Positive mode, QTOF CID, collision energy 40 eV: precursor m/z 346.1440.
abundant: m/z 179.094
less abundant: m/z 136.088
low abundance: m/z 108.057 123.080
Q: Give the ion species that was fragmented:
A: [M+H]+
Q: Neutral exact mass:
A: 345.1356
Q: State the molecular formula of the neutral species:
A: C17H20ClN5O
Q: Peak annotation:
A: 136.088 C7H10N3+
Q: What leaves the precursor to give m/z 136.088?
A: C10H11ClN2O
Q: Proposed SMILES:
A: O=C(NCCc1nnc2n1CCC2)N1CCc2ccc(Cl)cc2C1
